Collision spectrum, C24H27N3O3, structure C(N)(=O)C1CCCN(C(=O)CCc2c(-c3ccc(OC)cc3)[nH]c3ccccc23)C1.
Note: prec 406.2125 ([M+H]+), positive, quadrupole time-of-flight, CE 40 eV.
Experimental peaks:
peak_list <- data.frame(masses = c(112.077, 129.103, 205.090, 221.084, 236.108),
  heights = c(4, 6, 8, 2, 100),
  ion = c("C6H10NO+", "C6H13N2O+", "C15H11N+", "C15H11NO+", "C16H14NO+"))
